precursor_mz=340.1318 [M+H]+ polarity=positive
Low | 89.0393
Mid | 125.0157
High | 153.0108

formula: C17H22ClNO4
fragments: 153.0108 C8H6ClO+, 125.0157 C7H6Cl+
smiles: CCOC(=O)C(NC(=O)c1ccc(C)cc1Cl)C1CCOCC1
name: ethyl 2-[(2-chloro-4-methylphenyl)formamido]-2-(oxan-4-yl)acetate
instrument: Bruker timsTOF Pro 2
collision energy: 40 eV
ccs: 177.7
